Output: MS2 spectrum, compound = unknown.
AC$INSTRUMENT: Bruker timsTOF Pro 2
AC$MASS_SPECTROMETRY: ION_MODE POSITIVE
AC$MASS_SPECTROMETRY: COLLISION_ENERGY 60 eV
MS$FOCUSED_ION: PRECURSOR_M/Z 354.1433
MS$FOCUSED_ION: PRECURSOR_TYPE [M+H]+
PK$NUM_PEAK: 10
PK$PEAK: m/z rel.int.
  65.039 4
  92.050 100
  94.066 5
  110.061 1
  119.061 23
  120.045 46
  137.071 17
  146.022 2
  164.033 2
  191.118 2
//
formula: C17H18F3N3O2
groups: amide, pyridine, trifluoromethyl
smiles: Cc1ncccc1C(=O)NC(C)(C)COc1ccc(C(F)(F)F)cn1
